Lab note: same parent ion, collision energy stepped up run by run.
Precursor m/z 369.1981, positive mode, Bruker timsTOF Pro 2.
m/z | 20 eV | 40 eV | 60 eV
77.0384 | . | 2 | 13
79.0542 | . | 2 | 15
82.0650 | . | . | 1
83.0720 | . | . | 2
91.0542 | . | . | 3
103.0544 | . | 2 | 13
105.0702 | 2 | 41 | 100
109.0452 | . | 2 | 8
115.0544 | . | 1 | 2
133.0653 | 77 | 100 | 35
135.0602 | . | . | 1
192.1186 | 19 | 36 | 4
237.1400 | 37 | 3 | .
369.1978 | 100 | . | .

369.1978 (C22H26FN2O2+) is most intense at low collision energy but is overtaken by 105.0702 (C8H9+) at high collision energy.
adduct	[M+H]+
fragments	237.1400 C13H18FN2O+; 192.1186 C12H15FN+; 133.0653 C9H9O+; 105.0702 C8H9+; 103.0544 C8H7+; 79.0542 C6H7+; 77.0384 C6H5+
formula	C22H25FN2O2
smiles	C1(NC(=O)CN2CCCC2Cc2cccc(F)c2)CCOc2ccccc21
name	N-(3,4-dihydro-2H-1-benzopyran-4-yl)-2-{2-[(3-fluorophenyl)methyl]pyrrolidin-1-yl}acetamide
